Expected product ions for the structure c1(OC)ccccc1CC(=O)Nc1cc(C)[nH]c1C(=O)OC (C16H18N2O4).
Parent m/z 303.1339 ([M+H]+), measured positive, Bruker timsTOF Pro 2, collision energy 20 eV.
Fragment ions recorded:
91.0551:5
121.0654:63
123.0559:100
155.0820:35
271.1083:23
285.1243:4
303.1352:2
